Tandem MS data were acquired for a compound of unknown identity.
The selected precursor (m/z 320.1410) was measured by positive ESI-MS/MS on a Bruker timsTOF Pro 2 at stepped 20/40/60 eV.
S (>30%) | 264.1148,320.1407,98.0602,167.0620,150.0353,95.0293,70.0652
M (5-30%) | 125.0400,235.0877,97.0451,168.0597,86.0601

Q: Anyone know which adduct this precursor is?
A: [M+H]+
Q: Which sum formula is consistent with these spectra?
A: C16H18FN3O3
Q: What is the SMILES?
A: CCC(=O)N1CCC(c2nc(COc3cccc(F)c3)no2)C1
